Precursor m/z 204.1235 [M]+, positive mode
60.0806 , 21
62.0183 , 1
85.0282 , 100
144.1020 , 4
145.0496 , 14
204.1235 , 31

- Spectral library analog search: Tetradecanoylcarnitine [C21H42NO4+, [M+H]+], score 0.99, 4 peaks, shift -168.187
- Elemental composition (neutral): C9H18NO4+
- Detected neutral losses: C3H9N (trimethylamine) to 145.0496; C2H4O2 (acetic acid) to 144.1020
- Which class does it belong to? Lipids and lipid-like molecules > Fatty Acyls > Fatty acid esters
- What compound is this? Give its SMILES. CC(=O)OC(CC(=O)O)C[N+](C)(C)C
- What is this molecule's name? Acetyl-L-carnitine
- Where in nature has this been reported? Homo sapiens, Caenorhabditis elegans
- Which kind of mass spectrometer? Orbitrap ID-X
- Which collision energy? NCE 20%
